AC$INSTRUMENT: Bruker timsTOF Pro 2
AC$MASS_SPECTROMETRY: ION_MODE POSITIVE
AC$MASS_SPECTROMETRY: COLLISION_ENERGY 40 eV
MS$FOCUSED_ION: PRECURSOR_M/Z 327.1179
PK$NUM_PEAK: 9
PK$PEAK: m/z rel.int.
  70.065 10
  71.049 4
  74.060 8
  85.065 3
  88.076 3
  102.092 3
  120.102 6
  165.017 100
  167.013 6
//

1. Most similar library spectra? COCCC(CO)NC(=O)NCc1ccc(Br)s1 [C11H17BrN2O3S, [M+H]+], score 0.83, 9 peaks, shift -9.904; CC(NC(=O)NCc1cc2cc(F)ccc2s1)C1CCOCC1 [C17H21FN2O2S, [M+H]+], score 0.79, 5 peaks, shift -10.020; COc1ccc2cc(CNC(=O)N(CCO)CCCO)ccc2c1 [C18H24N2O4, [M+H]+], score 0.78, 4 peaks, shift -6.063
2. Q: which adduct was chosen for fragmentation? [M+H]+
3. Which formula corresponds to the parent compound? C15H19FN2O3S
4. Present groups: alcohol; methoxy; urea; benzene ring; thiophene; aryl fluoride
5. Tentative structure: COCCC(CO)NC(=O)NCc1cc2cc(F)ccc2s1
6. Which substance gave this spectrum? 1-[(5-fluoro-1-benzothiophen-2-yl)methyl]-3-(1-hydroxy-4-methoxybutan-2-yl)urea
